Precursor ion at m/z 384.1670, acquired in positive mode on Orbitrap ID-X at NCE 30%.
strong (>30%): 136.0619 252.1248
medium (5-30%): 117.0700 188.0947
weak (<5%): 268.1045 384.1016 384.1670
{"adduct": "[M+H]+", "candidate_formulas": "C18H29Cl2F2NO (+0.8 ppm), C19H21N5O4 (+1.0 ppm), C13H22N9O3P (+3.7 ppm), C20H22FN5S (+4.5 ppm); 41 CHNOPSFCl formulas within 5 ppm", "formula": "C19H21N5O4", "neutral_losses": "C5H8O4 (an anhydropentose) to 252.1248", "diagnostic_ions": "136.0619 = protonated adenine", "class": "Nucleosides, nucleotides, and analogues / Purine nucleosides", "groups": "alcohol, benzene ring, imidazole, pyrimidine", "smiles": "OCC1OC(n2cnc3c(NC4CCc5ccccc54)ncnc32)C(O)C1O"}
